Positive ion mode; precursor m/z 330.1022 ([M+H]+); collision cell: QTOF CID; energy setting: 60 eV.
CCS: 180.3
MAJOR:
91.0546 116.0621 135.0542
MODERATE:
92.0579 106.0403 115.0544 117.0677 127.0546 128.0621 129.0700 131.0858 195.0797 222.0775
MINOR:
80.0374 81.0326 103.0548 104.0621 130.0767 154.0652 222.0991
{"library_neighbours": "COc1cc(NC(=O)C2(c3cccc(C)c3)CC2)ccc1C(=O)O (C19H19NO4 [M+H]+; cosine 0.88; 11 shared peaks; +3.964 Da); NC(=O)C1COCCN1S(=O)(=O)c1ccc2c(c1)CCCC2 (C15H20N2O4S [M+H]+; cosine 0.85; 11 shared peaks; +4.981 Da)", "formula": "C15H15N5O2S", "precursor_ion": "C15H16N5O2S+", "fragments": "116.0621 C9H8+; 115.0544 C9H7+; 91.0546 C7H7+", "smiles": "O=S(=O)(Nc1nc2cnccn2n1)c1ccc2c(c1)CCCC2"}
